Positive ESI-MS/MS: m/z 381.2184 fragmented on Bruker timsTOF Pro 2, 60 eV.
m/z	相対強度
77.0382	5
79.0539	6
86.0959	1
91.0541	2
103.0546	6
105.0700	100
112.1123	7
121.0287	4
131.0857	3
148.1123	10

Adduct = [M+H]+
Formula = C23H28N2O3
Smiles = CC(Oc1ccccc1C(=O)N1CCCCC1)C(=O)NCCc1ccccc1
